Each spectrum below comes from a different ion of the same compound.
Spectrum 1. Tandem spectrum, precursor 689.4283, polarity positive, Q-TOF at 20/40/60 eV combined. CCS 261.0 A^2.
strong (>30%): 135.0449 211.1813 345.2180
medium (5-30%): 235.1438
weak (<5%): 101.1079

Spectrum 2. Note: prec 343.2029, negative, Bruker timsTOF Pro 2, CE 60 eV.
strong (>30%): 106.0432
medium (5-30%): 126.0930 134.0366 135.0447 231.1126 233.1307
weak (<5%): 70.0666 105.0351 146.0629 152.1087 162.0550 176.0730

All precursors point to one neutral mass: 344.2105 from 689.4283 as [2M+H]+, 344.2102 from 343.2029 as [M-H]-.
{"formula": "C20H28N2O3", "fragments": "from the [2M+H]+ precursor, 345.2180 C20H29N2O3+; 235.1438 C13H19N2O2+; 211.1813 C12H23N2O+; 135.0449 C8H7O2+; 101.1079 C5H13N2+", "smiles": "Cc1cc(C(=O)N2CCCN(C(=O)CC3CCCC3)CC2)ccc1O", "name": "2-cyclopentyl-1-[4-(4-hydroxy-3-methylbenzoyl)-1,4-diazepan-1-yl]ethan-1-one"}
